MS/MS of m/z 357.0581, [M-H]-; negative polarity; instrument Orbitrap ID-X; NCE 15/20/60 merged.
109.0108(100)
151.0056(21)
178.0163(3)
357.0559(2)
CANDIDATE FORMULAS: C9H16ClF5N4OS (+0.1 ppm), C17H15ClN4OS (-0.4 ppm), C17H21Cl2O2P (-0.7 ppm), C12H12F2N6O3S (-1.6 ppm); 71 CHNOPSFCl formulas within 5 ppm
FORMULA: C17H15ClN4OS
SMILES: O=C(NCCSc1ccccc1)c1cc(-n2cnnc2)ccc1Cl
